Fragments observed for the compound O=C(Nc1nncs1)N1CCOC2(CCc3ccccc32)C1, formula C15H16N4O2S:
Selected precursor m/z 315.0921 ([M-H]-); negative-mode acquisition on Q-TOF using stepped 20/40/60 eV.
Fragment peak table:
Mass	Height
124.051	3
131.050	4
158.098	9
188.108	5
256.110	76
315.093	100
